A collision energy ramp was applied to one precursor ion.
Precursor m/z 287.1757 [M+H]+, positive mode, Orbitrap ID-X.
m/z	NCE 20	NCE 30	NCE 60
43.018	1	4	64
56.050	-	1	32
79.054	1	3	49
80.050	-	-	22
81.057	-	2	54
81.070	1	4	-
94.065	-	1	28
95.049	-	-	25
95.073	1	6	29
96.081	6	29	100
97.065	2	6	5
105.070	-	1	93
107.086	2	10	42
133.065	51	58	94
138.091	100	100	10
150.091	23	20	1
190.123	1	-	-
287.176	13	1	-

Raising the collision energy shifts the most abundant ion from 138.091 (C8H12NO+) to 96.081 (C6H10N+).
1. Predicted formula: C17H22N2O2
2. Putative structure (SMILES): CCC(NC(=O)c1ccc(C)cc1C)c1c(C)noc1C
